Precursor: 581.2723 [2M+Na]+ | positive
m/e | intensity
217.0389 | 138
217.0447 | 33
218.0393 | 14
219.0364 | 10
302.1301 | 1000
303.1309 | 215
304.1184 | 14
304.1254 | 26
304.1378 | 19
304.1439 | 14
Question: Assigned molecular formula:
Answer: C14H21N3OS
Question: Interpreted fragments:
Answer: 302.1301 C14H21N3NaOS+
Question: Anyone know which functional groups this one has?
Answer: urea; thiazole
Question: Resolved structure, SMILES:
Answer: Cc1cnc(C(NC(=O)N(C)C2CCC2)C2CC2)s1
Question: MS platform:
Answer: Bruker timsTOF Pro 2
Question: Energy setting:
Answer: 40 eV
Question: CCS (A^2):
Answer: 244.7
